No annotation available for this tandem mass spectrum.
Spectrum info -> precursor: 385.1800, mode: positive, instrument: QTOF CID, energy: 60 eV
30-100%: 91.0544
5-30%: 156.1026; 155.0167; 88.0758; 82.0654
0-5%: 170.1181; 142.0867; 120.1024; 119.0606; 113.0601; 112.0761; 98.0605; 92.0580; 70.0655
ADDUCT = [M+H]+
NEUTRAL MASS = 384.1719
PRECURSOR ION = C18H29N2O5S+
FRAGMENTS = 156.1026 C8H14NO2+, 155.0167 C7H7O2S+, 91.0544 C7H7+, 88.0758 C4H10NO+, 82.0654 C5H8N+
FORMULA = C18H28N2O5S
SMILES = COCCN(CCO)C(=O)C1CCN(S(=O)(=O)c2ccc(C)cc2)CC1
